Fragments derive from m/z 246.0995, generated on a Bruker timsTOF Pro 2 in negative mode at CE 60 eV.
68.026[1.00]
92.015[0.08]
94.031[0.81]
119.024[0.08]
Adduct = [M-H]-
Candidate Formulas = C11H13N5O2 (-0.6 ppm), C6H13F4N5O (+4.7 ppm), C8H14FN5O3 (-5.2 ppm); 11 CHNOPSFCl formulas within 10 ppm
Formula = C11H13N5O2
Fragments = 119.024 C6H3N2O-; 94.031 C5H4NO-; 68.026 C2H2N3-
Rdbe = 8
Smiles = c1ncnn1CCCNC(=O)c1cccnc1O
